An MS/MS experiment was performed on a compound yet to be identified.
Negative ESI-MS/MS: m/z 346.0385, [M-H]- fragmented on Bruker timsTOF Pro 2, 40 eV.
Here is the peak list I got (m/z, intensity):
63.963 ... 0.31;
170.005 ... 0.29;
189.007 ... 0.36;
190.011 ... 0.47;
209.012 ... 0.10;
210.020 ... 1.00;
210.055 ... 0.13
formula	C14H15F2NO3S2
smiles	CC(CO)CS(=O)(=O)Cc1nc(-c2c(F)cccc2F)cs1
